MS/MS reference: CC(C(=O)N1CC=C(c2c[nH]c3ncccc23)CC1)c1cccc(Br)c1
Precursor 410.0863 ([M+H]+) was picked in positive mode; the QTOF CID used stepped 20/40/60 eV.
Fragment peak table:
ions <- data.frame(mz_array = c(104.0619, 119.0616, 131.0606, 145.0765, 154.0655, 155.0598, 156.0683, 157.0766, 169.0766, 171.0920, 182.9819, 183.0924, 198.1034, 199.1101, 410.0873),
  intensity_array = c(6, 5, 3, 10, 2, 3, 13, 3, 3, 76, 8, 10, 8, 5, 100),
  label = c("C8H8+", "C7H7N2+", NA, "C9H9N2+", "C11H8N+", "C10H7N2+", "C10H8N2+", "C10H9N2+", "C11H9N2+", "C11H11N2+", "C8H8Br+", "C12H11N2+", "C12H12N3+", NA, "C21H21BrN3O+"))
